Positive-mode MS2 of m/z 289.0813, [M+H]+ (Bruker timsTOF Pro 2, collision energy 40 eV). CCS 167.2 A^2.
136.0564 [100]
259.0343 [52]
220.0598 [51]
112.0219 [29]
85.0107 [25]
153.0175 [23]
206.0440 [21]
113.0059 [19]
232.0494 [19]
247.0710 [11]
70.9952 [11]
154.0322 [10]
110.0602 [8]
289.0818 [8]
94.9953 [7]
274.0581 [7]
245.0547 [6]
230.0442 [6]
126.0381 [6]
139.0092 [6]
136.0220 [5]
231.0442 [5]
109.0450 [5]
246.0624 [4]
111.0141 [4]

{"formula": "C15H13FN2OS", "fragments": "274.0581 C14H11FN2OS+; 259.0343 C13H8FN2OS+; 247.0710 C13H12FN2S+; 245.0547 C13H10FN2S+; 232.0494 C12H9FN2S+", "groups": "benzene ring, thiazole, aryl fluoride", "smiles": "Cc1cc(-c2nc(-c3c(C)noc3C)cs2)ccc1F"}
